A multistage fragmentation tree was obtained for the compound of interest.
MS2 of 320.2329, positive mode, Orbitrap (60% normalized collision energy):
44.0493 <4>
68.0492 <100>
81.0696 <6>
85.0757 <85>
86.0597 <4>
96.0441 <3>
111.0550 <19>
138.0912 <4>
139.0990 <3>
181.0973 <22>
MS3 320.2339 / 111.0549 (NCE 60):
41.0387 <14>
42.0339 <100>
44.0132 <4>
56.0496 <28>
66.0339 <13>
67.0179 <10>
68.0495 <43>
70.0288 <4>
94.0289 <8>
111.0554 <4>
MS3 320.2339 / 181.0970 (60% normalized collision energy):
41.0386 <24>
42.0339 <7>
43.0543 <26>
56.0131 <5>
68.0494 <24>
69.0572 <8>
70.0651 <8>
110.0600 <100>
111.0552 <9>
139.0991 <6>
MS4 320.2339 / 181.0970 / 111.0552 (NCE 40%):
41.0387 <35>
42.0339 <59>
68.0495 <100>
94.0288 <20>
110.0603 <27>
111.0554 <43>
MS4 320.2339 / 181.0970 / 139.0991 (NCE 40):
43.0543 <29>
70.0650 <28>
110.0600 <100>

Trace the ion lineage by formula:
C18H30N3O2+, minus C13H23NO gives C5H7N2O+
C18H30N3O2+, minus C9H17N gives C9H13N2O2+, minus C4H6O gives C5H7N2O+
C18H30N3O2+, minus C9H17N gives C9H13N2O2+, minus CNO gives C8H13NO+
adduct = [M+H]+
formula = C18H29N3O2
smiles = CCCc1nc(C)c(CNC(=O)NC2CC2C2CCCCC2)o1
